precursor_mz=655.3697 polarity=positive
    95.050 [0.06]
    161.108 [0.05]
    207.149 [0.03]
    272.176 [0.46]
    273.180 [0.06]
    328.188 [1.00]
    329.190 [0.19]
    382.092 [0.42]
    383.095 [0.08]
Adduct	[2M+H]+
Formula	C16H21N7O
Smiles	C1(C(=O)NCC2(C)CCN(c3ccc4nnnn4n3)C2)=CCCC1
Instrument	Bruker timsTOF Pro 2
Collision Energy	40 eV
Ccs	244.9
